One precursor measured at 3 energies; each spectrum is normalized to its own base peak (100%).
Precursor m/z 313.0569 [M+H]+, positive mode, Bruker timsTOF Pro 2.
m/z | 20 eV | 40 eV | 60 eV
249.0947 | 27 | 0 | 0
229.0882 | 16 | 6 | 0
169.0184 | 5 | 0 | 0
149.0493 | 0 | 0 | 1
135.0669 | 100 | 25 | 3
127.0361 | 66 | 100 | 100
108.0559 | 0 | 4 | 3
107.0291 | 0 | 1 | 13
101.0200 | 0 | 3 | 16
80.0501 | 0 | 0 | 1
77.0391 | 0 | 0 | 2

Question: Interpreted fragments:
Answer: 127.0361 C7H5F2+, 107.0291 C7H4F+
Question: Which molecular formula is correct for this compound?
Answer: C12H10F2N4O2S
Question: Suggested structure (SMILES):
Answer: O=S(=O)(Cc1ccc(F)cc1F)Nc1[nH]nc(C)c1C#N
